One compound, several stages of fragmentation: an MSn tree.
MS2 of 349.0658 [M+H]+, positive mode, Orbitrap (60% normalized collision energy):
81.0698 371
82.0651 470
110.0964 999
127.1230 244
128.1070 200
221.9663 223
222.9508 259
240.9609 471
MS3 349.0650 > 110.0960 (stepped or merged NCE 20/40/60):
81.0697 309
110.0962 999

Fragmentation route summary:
C15H18BrN4O+ -(C8H6BrN3O)-> C7H12N+
What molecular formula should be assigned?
C15H17BrN4O
Putative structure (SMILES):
C12CCN(CC1)CC2NC(=O)c1cc(Br)cc2[nH]cnc12
